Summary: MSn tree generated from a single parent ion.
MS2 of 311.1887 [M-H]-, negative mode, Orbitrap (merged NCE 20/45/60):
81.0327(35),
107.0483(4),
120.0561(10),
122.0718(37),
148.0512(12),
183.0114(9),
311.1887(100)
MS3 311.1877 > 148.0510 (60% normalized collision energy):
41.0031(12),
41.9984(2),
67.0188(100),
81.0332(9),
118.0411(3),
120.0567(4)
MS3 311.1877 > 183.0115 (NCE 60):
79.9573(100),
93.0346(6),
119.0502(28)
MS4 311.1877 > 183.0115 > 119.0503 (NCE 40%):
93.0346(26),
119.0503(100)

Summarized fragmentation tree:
C18H23N4O- -(C11H17N)-> C7H6N3O-
Question: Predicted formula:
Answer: C18H24N4O
Question: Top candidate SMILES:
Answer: CC(C)CC(NC(=O)C1CCn2ncnc2C1)c1ccccc1
